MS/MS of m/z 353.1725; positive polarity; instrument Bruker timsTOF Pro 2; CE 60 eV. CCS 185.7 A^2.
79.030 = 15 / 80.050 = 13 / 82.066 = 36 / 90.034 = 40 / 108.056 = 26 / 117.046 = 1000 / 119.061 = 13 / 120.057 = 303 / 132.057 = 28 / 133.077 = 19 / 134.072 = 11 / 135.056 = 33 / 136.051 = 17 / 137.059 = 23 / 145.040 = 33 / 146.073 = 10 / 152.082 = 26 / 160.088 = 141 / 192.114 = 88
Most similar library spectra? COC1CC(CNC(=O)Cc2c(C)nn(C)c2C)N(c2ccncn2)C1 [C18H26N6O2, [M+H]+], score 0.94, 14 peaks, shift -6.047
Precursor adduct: [M+H]+
Formulas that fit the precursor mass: C11H25F4N4O2P (+0.3 ppm), C18H20N6O2 (+1.3 ppm), C12H26Cl2N8 (-1.5 ppm), C16H30FO3PS (+4.2 ppm), C17H27F3O2S (-9.0 ppm); 58 CHNOPSFCl formulas within 10 ppm
Molecular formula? C18H20N6O2
Major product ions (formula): 192.114 C10H14N3O+, 160.088 C9H10N3+, 145.040 C8H5N2O+, 135.056 C7H7N2O+, 120.057 C6H6N3+, 117.046 C7H5N2+, 82.066 C5H8N+
Structure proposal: O=C(NCC1CC(OC)CN1c1ccncn1)c1ccc2cc[nH]c2n1
